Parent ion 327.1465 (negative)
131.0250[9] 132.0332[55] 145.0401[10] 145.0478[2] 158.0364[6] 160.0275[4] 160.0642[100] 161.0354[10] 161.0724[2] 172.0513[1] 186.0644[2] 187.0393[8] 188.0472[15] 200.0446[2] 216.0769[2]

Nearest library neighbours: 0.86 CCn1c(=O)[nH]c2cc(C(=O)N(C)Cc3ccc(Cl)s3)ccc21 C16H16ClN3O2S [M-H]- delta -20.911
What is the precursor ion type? [M-H]-
Which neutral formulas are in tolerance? C17H20N4O3 (+0.7 ppm), C11H21N8O2P (+3.9 ppm), C14H27ClF2N2S (-4.2 ppm), C13H16N10O (+8.9 ppm); 45 CHNOPSFCl formulas within 10 ppm
Give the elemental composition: C17H20N4O3
Which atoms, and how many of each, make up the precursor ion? C17H19N4O3-
Any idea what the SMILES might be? O=c1[nH]c2ccc(C(=O)N3CC(N4CCCC4=O)C3)cc2n1CC
Instrument: Bruker timsTOF Pro 2
CE: 60 eV
CCS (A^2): 188.5
